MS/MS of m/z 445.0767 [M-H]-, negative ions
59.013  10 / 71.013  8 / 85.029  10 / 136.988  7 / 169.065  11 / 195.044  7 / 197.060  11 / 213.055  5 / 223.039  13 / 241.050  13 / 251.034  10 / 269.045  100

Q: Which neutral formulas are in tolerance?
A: C18H10N10O5 (+0.9 ppm), C11H20Cl2N8O7 (+1.7 ppm), C21H18O11 (-2.1 ppm), C12H20FN4O11P (-2.3 ppm); 185 CHNOPSFCl formulas within 5 ppm
Q: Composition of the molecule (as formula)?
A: C21H18O11
Q: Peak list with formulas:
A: 269.045 C15H9O5-; 241.050 C14H9O4-; 223.039 C14H7O3-; 85.029 C4H5O2-; 59.013 C2H3O2-
Q: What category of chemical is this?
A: Phenylpropanoids and polyketides > Flavonoids > Flavonoid glycosides
Q: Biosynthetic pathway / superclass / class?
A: Shikimates and Phenylpropanoids / Flavonoids / Flavones
Q: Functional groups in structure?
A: carboxylic acid, phenol, alcohol, glycoside, benzene ring
Q: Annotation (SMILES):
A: c1(O)c(O)c(OC2OC(C(=O)O)C(O)C(O)C2O)cc2oc(-c3ccccc3)cc(=O)c12
Q: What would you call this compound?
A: Baicalin
Q: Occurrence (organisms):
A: Scutellaria baicalensis, Scutellaria lateriflora, Scutellaria barbata, Scutellaria amoena and 20 more
Q: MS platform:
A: Orbitrap ID-X
Q: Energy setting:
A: 60% (normalized)
